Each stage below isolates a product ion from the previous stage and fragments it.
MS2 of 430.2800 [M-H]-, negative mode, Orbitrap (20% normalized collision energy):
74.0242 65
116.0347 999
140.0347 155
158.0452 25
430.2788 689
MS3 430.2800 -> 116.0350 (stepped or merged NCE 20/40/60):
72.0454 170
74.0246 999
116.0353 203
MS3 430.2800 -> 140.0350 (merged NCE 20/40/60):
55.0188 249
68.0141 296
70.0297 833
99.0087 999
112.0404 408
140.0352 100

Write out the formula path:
C22H40NO7- -(C18H34O4)-> C4H6NO3-
C22H40NO7- -(C16H34O4)-> C6H6NO3-
Molecular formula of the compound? C22H41NO7. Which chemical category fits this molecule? Sphingolipids / Ceramides. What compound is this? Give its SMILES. CCCCCCC(O)CCCCCCC=CC(O)C(O)C(O)C(NC(C)=O)C(=O)O. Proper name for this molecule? Sphingofungin D.
